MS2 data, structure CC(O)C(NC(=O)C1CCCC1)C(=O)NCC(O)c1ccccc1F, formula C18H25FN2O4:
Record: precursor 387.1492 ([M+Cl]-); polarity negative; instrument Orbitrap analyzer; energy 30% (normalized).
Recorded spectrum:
116.0501[5] C8H6N-
134.0605[10] C8H8NO-
152.0710[52] C8H10NO2-
169.0982[2] C8H13N2O2-
170.0817[5] C8H12NO3-
193.0974[3] C10H13N2O2-
211.1081[88] C10H15N2O3-
307.1458[100] C16H20FN2O3-
